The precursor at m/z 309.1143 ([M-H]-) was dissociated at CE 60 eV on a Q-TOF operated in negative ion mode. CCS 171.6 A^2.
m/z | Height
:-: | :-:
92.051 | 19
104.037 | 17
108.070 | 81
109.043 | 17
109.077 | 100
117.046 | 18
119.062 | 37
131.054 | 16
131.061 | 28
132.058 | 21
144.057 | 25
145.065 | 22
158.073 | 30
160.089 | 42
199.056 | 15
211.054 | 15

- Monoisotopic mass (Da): 310.1212
- What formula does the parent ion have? C12H17N6O2S-
- Write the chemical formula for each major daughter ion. 199.056 C8H11N2O2S-; 109.077 C6H9N2-; 108.070 C6H8N2-; 92.051 C6H6N-
- Fragment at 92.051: C6H6N-
- Neutral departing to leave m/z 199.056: C4H6N4
- Deduce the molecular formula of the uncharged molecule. C12H18N6O2S
- What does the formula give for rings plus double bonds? 7
- Which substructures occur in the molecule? imidazole
- Inferred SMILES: CC(C)c1cnc(S(=O)(=O)Cc2nnnn2C2CC2)n1C
